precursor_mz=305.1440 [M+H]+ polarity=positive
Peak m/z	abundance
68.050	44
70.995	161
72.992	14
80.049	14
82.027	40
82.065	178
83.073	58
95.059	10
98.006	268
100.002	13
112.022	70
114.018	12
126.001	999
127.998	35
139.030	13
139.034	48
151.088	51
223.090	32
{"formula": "C15H20N4OS", "fragments": "139.034 C6H7N2S+; 126.001 C5H4NOS+; 98.006 C4H4NS+; 83.073 C5H9N+; 82.065 C5H8N+", "groups": "amide; piperidine; pyrazole; thiazole", "smiles": "Cc1cnn(CC2CCCCN2C(=O)c2scnc2C)c1", "instrument": "Bruker timsTOF Pro 2", "collision_energy": "60 eV", "ccs": "170.7"}
